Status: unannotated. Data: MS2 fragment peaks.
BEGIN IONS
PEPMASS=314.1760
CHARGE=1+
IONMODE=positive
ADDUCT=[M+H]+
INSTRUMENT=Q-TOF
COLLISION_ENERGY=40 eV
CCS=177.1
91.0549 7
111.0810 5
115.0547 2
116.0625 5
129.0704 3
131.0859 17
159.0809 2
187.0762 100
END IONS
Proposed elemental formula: C19H23NO3. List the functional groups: amide, benzene ring, furan. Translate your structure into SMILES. Cc1ccc(C)c2c(C)c(C(=O)NC3(C4CCOC4)CC3)oc12.
